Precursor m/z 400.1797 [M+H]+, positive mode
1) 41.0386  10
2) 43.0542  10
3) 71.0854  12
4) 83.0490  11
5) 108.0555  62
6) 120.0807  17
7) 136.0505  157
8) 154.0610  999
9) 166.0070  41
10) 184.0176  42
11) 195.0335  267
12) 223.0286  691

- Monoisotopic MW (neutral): 399.1729
- Give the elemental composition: C20H25N5O2S
- Annotate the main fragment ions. 223.0286 C8H7N4O2S+, 195.0335 C7H7N4OS+, 166.0070 C6H4N3OS+
- Does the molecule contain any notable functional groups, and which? amide; thioether; benzene ring; pyrazole; pyrimidine
- Assigned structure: CC(C)CCn1c(SCC(=O)N(C)c2ccccc2)nc2cn(C)nc2c1=O
- Which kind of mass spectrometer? Orbitrap ID-X
- Collision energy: NCE 60
